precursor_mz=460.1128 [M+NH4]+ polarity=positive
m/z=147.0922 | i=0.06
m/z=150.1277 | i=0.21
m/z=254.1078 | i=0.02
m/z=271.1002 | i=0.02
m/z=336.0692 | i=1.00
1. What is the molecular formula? C19H23ClN2O4S2
2. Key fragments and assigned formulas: 147.0922 C9H11N2+
3. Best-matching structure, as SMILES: O=S(=O)(CCC)N1CCCc2cc(NS(=O)(=O)Cc3ccccc3Cl)ccc21
4. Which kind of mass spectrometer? Orbitrap ID-X
5. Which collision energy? NCE 15%
